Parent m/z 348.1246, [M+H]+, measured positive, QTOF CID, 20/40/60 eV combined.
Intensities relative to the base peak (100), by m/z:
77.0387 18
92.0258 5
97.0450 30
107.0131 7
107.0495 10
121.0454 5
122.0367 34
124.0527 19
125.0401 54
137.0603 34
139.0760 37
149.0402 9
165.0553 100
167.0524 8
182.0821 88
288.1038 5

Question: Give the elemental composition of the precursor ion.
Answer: C18H19FNO5+
Question: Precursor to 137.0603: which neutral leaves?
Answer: C10H10FNO3
Question: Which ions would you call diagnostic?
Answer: 77.0387 = phenyl
Question: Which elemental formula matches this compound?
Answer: C18H18FNO5
Question: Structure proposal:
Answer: c1c(OC)cc(OC)cc1C(=O)NC(CC(=O)O)c1ccc(F)cc1
Question: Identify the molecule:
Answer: 3-[(3,5-dimethoxyphenyl)formamido]-3-(4-fluorophenyl)propanoic acid
